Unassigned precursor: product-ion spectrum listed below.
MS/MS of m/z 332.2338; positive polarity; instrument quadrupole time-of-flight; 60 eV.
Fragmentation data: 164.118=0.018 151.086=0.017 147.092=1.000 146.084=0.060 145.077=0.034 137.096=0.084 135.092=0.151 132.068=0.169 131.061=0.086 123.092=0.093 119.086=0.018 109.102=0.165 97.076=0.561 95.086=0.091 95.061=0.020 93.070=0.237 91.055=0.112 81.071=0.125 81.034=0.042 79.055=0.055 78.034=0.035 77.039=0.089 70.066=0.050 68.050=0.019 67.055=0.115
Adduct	[M+H]+
Formula	C19H29N3O2
Groups	amide; methoxy; pyrrolidine; imidazole
Smiles	COC1CC(c2nc(C)c(C)[nH]2)N(C(=O)C=C2CCC(C)CC2)C1
Name	1-[(2S,4R)-2-(4,5-dimethyl-1H-imidazol-2-yl)-4-methoxypyrrolidin-1-yl]-2-(4-methylcyclohexylidene)ethan-1-one
